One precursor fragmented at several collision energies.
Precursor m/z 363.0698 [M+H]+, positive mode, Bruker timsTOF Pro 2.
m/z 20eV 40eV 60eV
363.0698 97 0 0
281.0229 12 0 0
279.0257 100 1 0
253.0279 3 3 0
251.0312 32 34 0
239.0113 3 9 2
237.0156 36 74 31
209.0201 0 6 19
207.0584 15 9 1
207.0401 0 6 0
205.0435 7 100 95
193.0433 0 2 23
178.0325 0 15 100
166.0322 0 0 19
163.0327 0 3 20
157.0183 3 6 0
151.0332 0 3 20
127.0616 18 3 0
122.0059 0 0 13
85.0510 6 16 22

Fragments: 279.0257 C12H11N2O2S2+; 209.0201 C9H9N2S2+; 207.0584 C10H11N2OS+; 205.0435 C10H9N2OS+; 193.0433 C9H9N2OS+; 163.0327 C8H7N2S+; 151.0332 C7H7N2S+; 127.0616 C4H7N4O+
Formula: C14H14N6O2S2
Smiles: O=C(CSCc1nc2sc3c(c2c(=O)[nH]1)CCC3)Nc1nnc[nH]1
